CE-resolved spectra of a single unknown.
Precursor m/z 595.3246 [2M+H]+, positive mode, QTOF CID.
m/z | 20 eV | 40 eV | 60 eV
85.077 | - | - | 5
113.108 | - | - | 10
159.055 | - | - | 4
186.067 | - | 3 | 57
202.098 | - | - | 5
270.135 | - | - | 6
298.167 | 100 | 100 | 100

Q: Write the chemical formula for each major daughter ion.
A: 298.167 C16H20N5O+; 186.067 C10H8N3O+; 113.108 C6H13N2+
Q: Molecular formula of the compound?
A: C16H19N5O
Q: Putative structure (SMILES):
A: Cc1ccc(-n2cnnc2)c(C(=O)N2CCN3CCC2C3)c1
